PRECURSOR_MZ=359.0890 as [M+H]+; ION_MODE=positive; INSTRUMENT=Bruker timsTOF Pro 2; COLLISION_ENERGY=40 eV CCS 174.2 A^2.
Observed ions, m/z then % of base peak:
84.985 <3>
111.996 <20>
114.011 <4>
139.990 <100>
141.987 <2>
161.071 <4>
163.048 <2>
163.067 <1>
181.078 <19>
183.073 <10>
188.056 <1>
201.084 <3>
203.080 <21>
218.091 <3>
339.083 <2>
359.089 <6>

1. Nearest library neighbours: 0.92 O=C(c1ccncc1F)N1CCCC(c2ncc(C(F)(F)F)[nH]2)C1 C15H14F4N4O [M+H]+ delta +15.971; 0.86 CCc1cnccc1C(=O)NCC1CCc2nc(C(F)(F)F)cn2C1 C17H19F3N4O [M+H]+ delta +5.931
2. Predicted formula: C15H14ClF3N4O
3. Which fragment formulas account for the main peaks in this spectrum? 203.080 C9H10F3N2+; 161.071 C9H9N2O+; 139.990 C6H3ClNO+; 114.011 C5H5ClN+
4. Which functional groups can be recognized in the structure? amide, pyridine, piperidine, imidazole, trifluoromethyl, aryl chloride
5. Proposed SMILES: c1(C2CCCN(C(=O)c3ccncc3Cl)C2)ncc(C(F)(F)F)[nH]1
